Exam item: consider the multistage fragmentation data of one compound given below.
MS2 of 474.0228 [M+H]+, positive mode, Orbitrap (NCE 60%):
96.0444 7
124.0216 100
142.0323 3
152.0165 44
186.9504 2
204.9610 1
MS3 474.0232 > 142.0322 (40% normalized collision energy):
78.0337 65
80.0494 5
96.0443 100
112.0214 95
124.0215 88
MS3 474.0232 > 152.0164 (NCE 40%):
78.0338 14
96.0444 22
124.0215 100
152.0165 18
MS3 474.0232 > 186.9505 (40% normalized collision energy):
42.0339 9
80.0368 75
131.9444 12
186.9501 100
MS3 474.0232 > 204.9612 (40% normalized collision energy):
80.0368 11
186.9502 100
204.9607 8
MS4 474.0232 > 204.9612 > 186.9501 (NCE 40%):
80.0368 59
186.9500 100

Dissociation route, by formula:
C19H17BrN5O3S+ -(C12H11BrN4O2)-> C7H6NOS+
C19H17BrN5O3S+ -(C14H13N3O2S)-> C5H4BrN2O+
C19H17BrN5O3S+ -(C14H11N3OS)-> C5H6BrN2O2+ -(H2O)-> C5H4BrN2O+
formula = C19H16BrN5O3S
smiles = Cn1ncc(Br)c1C(=O)Oc1cccc(C=NNC(=O)CSc2ccccn2)c1
